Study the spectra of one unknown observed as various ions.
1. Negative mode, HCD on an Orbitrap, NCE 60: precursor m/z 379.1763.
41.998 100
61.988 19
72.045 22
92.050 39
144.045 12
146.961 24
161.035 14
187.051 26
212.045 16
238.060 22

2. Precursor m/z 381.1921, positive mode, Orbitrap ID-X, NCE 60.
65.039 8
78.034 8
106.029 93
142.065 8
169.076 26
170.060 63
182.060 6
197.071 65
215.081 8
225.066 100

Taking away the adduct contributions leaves 380.1836 from 379.1763 as [M-H]-; 380.1848 from 381.1921 as [M+H]+.
Formula: C21H24N4O3
Fragments: from the [M-H]- precursor, 187.051 C10H7N2O2-; 161.035 C8H5N2O2-; 92.050 C6H6N-; 72.045 C3H6NO-; 41.998 CNO-
Smiles: CCC(=O)N1CCCN(C(=O)c2cccc(NC(=O)c3cccnc3)c2)CC1
